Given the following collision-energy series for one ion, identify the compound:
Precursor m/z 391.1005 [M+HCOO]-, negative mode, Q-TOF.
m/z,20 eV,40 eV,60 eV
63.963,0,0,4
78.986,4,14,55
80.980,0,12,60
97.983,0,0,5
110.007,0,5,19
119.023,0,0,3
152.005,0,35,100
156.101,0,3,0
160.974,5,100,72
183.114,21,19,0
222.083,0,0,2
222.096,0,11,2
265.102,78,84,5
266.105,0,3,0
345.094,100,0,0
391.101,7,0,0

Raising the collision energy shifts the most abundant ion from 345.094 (C14H21N2O4S2-) to 152.005 (C6H4N2OS-).
Which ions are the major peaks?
345.094 C14H21N2O4S2-, 265.102 C13H17N2O2S-, 222.096 C12H16NOS-, 183.114 C9H15N2O2-, 160.974 C5H5O2S2-, 152.005 C6H4N2OS-, 110.007 C5H4NS-, 80.980 C4HS-
Formula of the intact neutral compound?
C14H22N2O4S2
Top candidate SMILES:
COCC1(CNC(=O)NCc2ccc(S(C)(=O)=O)s2)CCC1
